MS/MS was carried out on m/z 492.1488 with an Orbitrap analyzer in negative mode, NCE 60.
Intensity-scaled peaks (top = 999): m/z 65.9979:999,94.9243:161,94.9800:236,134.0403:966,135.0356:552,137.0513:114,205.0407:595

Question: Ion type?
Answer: [M+Cl]-
Question: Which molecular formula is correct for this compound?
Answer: C27H24FN3O3
Question: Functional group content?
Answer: amide, methoxy, benzene ring, aryl fluoride
Question: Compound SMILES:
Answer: c1cc(F)ccc1-n1nc(C(=O)NCCC(c2ccccc2)c2ccccc2)c(OC)cc1=O
